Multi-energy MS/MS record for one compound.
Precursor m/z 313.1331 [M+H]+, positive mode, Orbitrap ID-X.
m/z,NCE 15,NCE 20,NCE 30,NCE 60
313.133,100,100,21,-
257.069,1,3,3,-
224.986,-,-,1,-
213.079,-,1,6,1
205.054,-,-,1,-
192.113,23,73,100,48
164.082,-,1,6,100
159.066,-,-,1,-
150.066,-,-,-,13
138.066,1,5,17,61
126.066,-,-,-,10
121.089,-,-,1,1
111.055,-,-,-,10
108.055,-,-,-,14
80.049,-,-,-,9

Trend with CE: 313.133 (C13H21N4O3S+) dominant early, 164.082 (C8H10N3O+) dominant late.
formula: C13H20N4O3S
name: N-[1-(3-methoxypyrazin-2-yl)piperidin-3-yl]cyclopropanesulfonamide
smiles: COc1nccnc1N1CCCC(NS(=O)(=O)C2CC2)C1
